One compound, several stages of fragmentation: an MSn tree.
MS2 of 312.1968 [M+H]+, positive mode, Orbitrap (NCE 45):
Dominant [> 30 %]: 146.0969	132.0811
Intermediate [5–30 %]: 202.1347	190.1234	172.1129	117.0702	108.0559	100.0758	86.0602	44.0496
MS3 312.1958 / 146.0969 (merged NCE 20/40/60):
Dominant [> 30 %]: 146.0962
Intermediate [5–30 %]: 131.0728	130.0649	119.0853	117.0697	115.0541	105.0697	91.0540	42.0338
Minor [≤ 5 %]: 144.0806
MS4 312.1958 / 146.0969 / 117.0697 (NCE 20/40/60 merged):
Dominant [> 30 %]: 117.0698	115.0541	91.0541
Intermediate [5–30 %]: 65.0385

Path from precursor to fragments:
C20H26NO2+, minus C10H14O2 gives C10H12N+, minus CH3N gives C9H9+
Formula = C20H25NO2
Name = N,N-dibenzylleucine
Smiles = C(c1ccccc1)N(Cc1ccccc1)C(CC(C)C)C(=O)O
